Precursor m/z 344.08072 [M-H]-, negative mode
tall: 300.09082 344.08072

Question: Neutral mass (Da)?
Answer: 345.0880
Question: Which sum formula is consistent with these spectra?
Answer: C17H16ClN3O3
Question: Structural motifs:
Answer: carboxylic acid; aniline nitrogen; benzene ring; imidazole; aryl chloride
Question: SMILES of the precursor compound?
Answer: Cn1c(=O)n(C)c2cc(CNc3ccc(Cl)c(C(=O)O)c3)ccc21
Question: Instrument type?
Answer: Orbitrap ID-X
Question: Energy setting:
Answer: 20% (normalized)
